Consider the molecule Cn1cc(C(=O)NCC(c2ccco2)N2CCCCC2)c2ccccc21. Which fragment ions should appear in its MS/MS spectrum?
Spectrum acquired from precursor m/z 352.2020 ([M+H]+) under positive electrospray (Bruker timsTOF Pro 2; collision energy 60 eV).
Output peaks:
77.039 34 C6H5+
103.054 85
128.050 24 C9H6N+
130.066 304 C9H8N+
158.061 999 C10H8NO+
